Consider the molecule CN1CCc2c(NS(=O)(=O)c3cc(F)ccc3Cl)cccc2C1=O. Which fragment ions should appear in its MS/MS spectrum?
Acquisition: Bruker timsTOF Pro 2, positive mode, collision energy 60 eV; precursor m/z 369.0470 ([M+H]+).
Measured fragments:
106.066  8, 118.066  6, 134.061  18, 160.063  10, 175.087  100
